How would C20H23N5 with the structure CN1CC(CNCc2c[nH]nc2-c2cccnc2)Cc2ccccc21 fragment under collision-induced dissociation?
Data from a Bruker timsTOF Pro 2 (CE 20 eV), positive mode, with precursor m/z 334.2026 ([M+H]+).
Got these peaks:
mz[177.1391] = 100; mz[334.2023] = 29; mz[158.0715] = 25; mz[160.1123] = 13
Ion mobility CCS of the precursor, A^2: 176.5
